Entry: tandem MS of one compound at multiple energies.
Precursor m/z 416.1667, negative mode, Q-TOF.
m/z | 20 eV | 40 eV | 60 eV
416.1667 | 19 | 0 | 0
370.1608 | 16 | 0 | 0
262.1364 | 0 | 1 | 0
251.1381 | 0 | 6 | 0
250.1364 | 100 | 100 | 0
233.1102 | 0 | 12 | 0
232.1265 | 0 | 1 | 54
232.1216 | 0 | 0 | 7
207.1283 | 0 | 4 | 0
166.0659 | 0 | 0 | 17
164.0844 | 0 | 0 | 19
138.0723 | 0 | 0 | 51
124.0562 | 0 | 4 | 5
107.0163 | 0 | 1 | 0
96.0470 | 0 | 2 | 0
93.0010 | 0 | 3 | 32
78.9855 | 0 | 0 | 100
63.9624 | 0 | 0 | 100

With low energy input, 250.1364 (C13H17FN3O-) is the prominent product ion; with high energy input, 78.9855 (CH3O2S-) is.
ADDUCT: [M+HCOO]-
FORMULA: C17H26FN3O3S
NAME: 3-[2-(ethanesulfonyl)ethyl]-1-[1-(4-fluoro-2-methylphenyl)piperidin-3-yl]urea
SMILES: CCS(=O)(=O)CCNC(=O)NC1CCCN(c2ccc(F)cc2C)C1
